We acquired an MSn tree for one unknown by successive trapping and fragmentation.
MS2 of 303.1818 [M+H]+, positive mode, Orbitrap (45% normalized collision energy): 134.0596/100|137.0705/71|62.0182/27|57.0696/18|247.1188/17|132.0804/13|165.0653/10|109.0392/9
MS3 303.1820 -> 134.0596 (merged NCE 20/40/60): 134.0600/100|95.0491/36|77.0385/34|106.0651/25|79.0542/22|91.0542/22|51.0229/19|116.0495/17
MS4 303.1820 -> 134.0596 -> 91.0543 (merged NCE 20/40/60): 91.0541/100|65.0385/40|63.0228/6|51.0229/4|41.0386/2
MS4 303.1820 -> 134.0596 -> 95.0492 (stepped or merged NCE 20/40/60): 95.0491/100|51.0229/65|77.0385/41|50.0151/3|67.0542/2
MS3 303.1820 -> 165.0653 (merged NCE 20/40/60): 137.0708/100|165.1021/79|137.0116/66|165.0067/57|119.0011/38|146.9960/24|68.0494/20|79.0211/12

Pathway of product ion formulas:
C16H23N4O2+ -(C8H15N3O)-> C8H8NO+ -(CHNO)-> C7H7+
C16H23N4O2+ -(C8H15N3O)-> C8H8NO+ -(C2HN)-> C6H7O+
C16H23N4O2+ -(C8H14N2)-> C8H9N2O2+
Formula: C16H22N4O2
Smiles: C1(=O)NCCN1C1CCN(C(=O)c2ccccc2NC)CC1
